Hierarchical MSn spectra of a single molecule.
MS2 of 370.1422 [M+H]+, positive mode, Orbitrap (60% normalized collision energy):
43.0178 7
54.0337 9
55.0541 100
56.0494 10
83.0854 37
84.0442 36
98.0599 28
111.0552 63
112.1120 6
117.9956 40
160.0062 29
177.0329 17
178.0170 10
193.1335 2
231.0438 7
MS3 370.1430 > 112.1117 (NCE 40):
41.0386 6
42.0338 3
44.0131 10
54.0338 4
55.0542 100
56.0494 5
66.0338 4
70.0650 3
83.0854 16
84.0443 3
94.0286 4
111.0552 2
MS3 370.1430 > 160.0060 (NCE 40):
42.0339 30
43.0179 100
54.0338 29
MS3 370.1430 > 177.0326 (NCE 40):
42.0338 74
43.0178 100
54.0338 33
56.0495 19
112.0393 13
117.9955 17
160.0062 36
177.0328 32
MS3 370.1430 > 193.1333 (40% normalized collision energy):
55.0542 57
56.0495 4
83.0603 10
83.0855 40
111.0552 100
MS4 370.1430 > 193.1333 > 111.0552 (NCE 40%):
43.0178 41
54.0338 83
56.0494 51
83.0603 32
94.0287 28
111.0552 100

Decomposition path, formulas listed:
C16H24N3O5S+ -(C9H10N2O5S)-> C7H14N+
C16H24N3O5S+ -(C11H18N2O2)-> C5H6NO3S+
C16H24N3O5S+ -(C11H15NO2)-> C5H9N2O3S+
C16H24N3O5S+ -(C5H7NO4S)-> C11H17N2O+ -(C6H10)-> C5H7N2O+
FORMULA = C16H23N3O5S
SMILES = Cc1noc(C)c1S(=O)(=O)NC(=O)C1CC(=O)N(C2CCCCC2)C1
